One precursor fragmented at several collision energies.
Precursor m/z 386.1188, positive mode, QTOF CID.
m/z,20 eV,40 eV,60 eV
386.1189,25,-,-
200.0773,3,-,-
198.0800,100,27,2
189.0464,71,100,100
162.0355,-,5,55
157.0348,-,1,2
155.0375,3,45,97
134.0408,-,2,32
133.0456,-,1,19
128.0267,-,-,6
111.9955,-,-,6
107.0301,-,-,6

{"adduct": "[M+H]+", "fragments": "155.0375 C7H8ClN2+", "formula": "C19H17ClFN5O", "smiles": "O=C(c1c[nH]nc1-c1ccccc1F)N1CCN(c2ncccc2Cl)CC1"}
